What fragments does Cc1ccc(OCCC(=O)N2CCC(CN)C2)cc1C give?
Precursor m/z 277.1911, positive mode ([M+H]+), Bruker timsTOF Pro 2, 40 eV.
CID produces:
- > 30 %: 84.0812 101.1078 105.0704 135.0811 155.1185
- 5–30 %: 77.0388 79.0544 82.0655 91.0548 107.0861 123.0807 126.0917 127.0873 137.1077 177.0916
- ≤ 5 %: 70.0655 98.0609 103.0545 110.0613 161.0963
CCS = 166.8
